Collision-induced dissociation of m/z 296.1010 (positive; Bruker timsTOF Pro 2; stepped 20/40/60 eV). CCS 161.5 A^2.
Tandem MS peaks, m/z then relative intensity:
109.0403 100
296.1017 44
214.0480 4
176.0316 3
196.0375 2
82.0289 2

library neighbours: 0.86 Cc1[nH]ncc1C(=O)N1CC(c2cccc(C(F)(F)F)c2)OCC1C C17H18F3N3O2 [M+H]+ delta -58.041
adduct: [M+H]+
candidate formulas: C14H12F3N3O (+1.6 ppm), C8H14FN5O6 (+3.1 ppm), C6H16F3N5O3S (+3.8 ppm); 38 CHNOPSFCl formulas within 10 ppm
formula: C14H12F3N3O
fragments: 214.0480 C10H7F3NO+, 109.0403 C5H5N2O+
smiles: Cn1cc(C(=O)N2CCc3c2cccc3C(F)(F)F)cn1
